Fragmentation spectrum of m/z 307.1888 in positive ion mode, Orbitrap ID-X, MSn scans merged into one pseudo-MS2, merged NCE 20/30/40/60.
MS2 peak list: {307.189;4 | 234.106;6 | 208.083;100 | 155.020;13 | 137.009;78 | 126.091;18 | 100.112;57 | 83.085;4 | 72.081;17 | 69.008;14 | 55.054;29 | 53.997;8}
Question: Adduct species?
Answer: [M+H]+
Question: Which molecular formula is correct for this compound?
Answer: C14H22N6O2
Question: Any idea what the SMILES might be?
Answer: O=C(Nc1n[nH]nc1C(=O)N1CCCC1)N1CCCCCC1
